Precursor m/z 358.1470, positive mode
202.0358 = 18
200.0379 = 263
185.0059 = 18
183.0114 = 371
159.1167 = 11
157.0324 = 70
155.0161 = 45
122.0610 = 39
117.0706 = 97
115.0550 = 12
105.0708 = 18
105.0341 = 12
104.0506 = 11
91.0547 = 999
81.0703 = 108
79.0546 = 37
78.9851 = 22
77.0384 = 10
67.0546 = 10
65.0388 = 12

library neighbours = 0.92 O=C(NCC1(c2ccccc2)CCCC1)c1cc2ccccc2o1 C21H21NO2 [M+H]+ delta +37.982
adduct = [M+H]+
candidate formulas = C20H23NO3S (-0.4 ppm), C12H25ClFN5O2S (-1.2 ppm), C20H21ClFN3 (-3.0 ppm); 67 CHNOPSFCl formulas within 10 ppm
formula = C20H23NO3S
fragments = 200.0379 C8H10NO3S+; 183.0114 C8H7O3S+; 91.0547 C7H7+
groups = amide; sulfone; benzene ring
smiles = CS(=O)(=O)c1cccc(C(=O)NCC2(c3ccccc3)CCCC2)c1
instrument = Bruker timsTOF Pro 2
collision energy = 40 eV
ccs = 187.4
